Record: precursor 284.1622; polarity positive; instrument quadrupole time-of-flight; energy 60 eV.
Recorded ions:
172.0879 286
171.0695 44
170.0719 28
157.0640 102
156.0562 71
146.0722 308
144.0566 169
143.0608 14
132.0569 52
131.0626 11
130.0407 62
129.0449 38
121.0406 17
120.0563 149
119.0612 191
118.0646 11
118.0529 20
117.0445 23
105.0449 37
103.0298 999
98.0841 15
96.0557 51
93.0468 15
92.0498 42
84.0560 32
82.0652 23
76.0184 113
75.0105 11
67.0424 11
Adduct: [M+H]+
Neutral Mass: 283.1545
Precursor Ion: C14H18N7+
Fragments: 172.0879 C10H10N3+; 157.0640 C9H7N3+; 146.0722 C8H8N3+; 144.0566 C8H6N3+; 120.0563 C6H6N3+; 119.0612 C7H7N2+; 103.0298 C6H3N2+; 76.0184 C5H2N+
Formula: C14H17N7
Rdbe: 10
Groups: tertiary amine; nitrile; pyridine; piperazine
Smiles: N1(c2ccc(C#N)cn2)CCN(Cc2n[nH]c(C)n2)CC1
